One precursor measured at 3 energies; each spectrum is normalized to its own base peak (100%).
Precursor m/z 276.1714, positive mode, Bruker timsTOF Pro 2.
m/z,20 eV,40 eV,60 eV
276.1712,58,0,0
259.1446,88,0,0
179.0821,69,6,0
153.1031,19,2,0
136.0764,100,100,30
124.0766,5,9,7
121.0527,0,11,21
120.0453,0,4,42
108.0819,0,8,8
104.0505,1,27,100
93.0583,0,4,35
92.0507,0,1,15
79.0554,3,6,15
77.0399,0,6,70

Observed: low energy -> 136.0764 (C8H10NO+) base peak; high energy -> 104.0505 (C7H6N+) base peak.
ADDUCT	[M+H]+
FORMULA	C15H21N3O2
SMILES	COc1cc(CCNC(=O)C2CC(N)C3CC23)ccn1
NAME	rac-(1R,2R,4S,5S)-4-amino-N-[2-(2-methoxypyridin-4-yl)ethyl]bicyclo[3.1.0]hexane-2-carboxamide
